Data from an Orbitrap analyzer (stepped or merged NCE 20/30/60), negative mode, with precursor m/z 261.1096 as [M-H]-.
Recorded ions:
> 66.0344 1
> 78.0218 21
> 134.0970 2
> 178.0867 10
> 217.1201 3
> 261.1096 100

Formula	C11H14N6O2
Groups	carboxylic acid, piperidine
Smiles	O=C(O)CC1CCCN(c2ccc3nnnn3n2)C1
